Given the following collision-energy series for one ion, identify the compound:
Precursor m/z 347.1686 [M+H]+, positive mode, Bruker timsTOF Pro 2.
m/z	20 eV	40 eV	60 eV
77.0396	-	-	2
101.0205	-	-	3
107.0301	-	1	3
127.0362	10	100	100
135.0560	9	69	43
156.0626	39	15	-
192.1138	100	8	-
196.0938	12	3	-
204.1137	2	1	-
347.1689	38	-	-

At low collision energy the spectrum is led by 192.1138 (C10H14N3O+); at high energy, 127.0362 (C7H5F2+) takes over.
FORMULA	C18H20F2N4O
SMILES	O=C(NCC1CCN1Cc1cc(F)ccc1F)c1n[nH]c2c1CCC2
